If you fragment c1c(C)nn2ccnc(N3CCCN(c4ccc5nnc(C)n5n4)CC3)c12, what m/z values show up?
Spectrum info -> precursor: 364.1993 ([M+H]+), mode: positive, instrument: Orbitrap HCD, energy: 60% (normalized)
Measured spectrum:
strong, over 30%	135.0666; 161.0823; 162.0776; 187.0981; 188.0933; 189.1137; 190.1089; 215.1296
medium, 5 to 30%	57.0447; 118.0526; 119.0605; 147.0666; 148.0871; 175.0981; 176.0934
